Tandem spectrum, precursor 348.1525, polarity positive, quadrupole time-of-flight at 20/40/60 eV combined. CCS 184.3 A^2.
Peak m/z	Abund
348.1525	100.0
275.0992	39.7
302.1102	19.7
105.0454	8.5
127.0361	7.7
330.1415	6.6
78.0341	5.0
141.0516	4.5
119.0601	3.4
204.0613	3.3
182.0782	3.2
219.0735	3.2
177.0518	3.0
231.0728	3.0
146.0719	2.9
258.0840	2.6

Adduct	[M+H]+
Neutral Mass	347.1445
Formula	C18H19F2N3O2
Groups	amide, aniline nitrogen, benzene ring, pyridine, morpholine, aryl fluoride
Name	4-[2-(3,4-difluorophenyl)morpholin-4-yl]-N-ethylpyridine-2-carboxamide
Smiles	CCNC(=O)c1cc(N2CCOC(c3ccc(F)c(F)c3)C2)ccn1
